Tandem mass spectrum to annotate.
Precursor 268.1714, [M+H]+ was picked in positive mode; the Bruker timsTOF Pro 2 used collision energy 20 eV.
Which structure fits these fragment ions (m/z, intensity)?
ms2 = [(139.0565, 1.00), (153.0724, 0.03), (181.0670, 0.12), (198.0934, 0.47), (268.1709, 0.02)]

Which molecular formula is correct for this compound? C15H22FNO2
Structure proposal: CCC(C)(C)NC(=O)CCc1ccc(OC)c(F)c1
